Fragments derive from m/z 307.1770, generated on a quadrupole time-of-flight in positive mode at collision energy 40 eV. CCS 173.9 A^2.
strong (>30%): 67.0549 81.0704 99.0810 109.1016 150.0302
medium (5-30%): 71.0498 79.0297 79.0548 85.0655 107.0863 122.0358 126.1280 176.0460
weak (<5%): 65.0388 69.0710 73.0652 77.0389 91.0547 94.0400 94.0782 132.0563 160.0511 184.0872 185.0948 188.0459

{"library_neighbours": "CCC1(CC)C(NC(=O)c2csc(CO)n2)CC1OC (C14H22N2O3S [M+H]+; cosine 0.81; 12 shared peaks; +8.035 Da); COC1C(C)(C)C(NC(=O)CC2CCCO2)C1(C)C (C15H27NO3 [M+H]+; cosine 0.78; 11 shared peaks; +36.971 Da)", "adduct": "[M+H]+", "formula": "C15H22N4O3", "fragments": "150.0302 C6H4N3O2+; 109.1016 C8H13+; 99.0810 C6H11O+; 81.0704 C6H9+; 67.0549 C5H7+", "smiles": "CCC1(CC)C(NC(=O)c2nccnc2C(N)=O)CC1OC", "name": "N2-(2,2-diethyl-3-methoxycyclobutyl)pyrazine-2,3-dicarboxamide"}
